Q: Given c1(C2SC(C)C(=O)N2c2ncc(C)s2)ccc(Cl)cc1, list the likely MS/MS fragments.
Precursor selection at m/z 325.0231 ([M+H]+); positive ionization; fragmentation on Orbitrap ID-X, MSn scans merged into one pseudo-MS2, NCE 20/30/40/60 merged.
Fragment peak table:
44.979=0.186 CHS+
71.990=0.068 C2H2NS+
73.011=0.322 C3H5S+
98.006=0.042 C4H4NS+
114.037=0.076
125.017=0.133 C5H5N2S+
138.010=0.023 C7H5ClN+
141.012=0.068 C5H5N2OS+
141.048=0.693 C6H9N2S+
143.027=0.116 C5H7N2OS+
154.972=0.023 C7H4ClS+
210.014=0.220 C10H9ClNS+
237.025=1.000 C11H10ClN2S+
325.023=0.515 C14H14ClN2OS2+
